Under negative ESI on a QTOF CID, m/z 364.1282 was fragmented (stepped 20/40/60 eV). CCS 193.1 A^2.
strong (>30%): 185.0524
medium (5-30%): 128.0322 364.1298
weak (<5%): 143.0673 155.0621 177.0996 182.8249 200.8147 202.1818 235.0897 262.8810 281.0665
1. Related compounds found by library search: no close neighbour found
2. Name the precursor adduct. [M-H]-
3. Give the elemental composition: C18H18F3N3O2
4. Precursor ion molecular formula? C18H17F3N3O2-
5. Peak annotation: 128.0322 C6H4F2N-
6. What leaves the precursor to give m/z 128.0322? C12H13FN2O2
7. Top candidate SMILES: CN(CC(=O)NCC(=O)Nc1ccc(F)c(F)c1)Cc1ccc(F)cc1
